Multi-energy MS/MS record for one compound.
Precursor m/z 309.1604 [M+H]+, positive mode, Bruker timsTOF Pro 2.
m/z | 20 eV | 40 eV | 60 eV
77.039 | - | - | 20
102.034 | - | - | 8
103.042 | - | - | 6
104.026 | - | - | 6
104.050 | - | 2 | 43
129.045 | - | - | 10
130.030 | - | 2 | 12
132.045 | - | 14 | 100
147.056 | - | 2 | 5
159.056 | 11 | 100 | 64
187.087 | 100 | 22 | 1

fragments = 187.087 C11H11N2O+, 159.056 C9H7N2O+, 130.030 C8H4NO+, 77.039 C6H5+
formula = C19H20N2O2
smiles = O(CCCn1ncc2ccccc2c1=O)c1ccc(C)c(C)c1
